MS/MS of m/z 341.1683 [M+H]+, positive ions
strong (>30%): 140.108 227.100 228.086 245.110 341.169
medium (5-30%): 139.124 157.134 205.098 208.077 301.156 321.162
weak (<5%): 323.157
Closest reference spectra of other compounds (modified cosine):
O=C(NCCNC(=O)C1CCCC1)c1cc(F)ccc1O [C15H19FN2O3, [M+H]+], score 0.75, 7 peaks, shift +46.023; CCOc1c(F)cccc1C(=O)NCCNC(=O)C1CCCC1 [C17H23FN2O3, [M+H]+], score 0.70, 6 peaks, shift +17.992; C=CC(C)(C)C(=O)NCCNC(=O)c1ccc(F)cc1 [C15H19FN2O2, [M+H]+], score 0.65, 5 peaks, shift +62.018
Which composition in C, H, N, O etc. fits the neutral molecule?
C17H22F2N2O3
Assign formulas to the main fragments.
245.110 C11H15F2N2O2+; 227.100 C11H13F2N2O+; 140.108 C8H14NO+
Which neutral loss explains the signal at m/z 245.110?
C6H8O
Unsaturation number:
7
Q: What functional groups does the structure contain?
amide; benzene ring
Structure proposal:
O=C(Cc1ccccc1OC(F)F)NCCNC(=O)C1CCCC1
Molecule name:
N-[2-(cyclopentylformamido)ethyl]-2-[2-(difluoromethoxy)phenyl]acetamide
Which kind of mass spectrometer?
Bruker timsTOF Pro 2
Collision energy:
20 eV
